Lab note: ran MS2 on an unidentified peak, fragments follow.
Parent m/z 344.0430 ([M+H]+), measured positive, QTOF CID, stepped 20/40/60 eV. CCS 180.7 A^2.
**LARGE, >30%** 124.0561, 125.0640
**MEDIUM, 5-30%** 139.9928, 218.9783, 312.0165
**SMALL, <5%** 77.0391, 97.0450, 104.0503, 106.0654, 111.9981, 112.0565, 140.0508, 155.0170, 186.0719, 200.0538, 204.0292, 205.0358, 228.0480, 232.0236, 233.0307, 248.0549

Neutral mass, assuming [M+H]+: 344.0430 - 1.0073 = 343.0357 Da.
108 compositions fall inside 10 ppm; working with C14H14FNO4S2 (+2.6 ppm; RDBE 8).
Given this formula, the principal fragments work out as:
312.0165 C13H11FNO3S2+, loss of methanol (CH4O)
218.9783 C7H7O4S2+, loss of C7H8FN
139.9928 C6H4O2S+, loss of C8H11FNO2S
124.0561 C7H7FN+, loss of C7H8O4S2
97.0450 C6H6F+, loss of C8H9NO4S2
Structural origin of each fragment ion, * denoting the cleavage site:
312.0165 *C(=O)c1scc(C)c1S(=O)(=O)Nc1ccc(C)cc1F
218.9783 *S(=O)(=O)c1c(C)csc1C(=O)OC
124.0561 *Nc1ccc(C)cc1F
97.0450 *c1ccc(*)c(F)c1
Answer: C14H14FNO4S2, COC(=O)c1scc(C)c1S(=O)(=O)Nc1ccc(C)cc1F
